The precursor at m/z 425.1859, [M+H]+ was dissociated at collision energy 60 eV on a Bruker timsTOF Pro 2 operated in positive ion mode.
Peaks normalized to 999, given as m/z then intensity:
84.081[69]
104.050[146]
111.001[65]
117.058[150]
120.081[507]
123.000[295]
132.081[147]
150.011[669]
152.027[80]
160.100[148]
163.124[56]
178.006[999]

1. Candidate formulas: C22H25ClN6O (+1.9 ppm), C22H27F3N2OS (-2.3 ppm), C18H29N6O2PS (-5.7 ppm), C16H30ClFN6O2S (-8.8 ppm); 161 CHNOPSFCl formulas within 10 ppm
2. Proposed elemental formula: C22H25ClN6O
3. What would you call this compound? 1-(2-chlorophenyl)-N-[2-(4-phenylpiperazin-1-yl)propyl]-1H-1,2,3-triazole-5-carboxamide
4. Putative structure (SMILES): C(NC(=O)c1cnnn1-c1ccccc1Cl)C(C)N1CCN(c2ccccc2)CC1
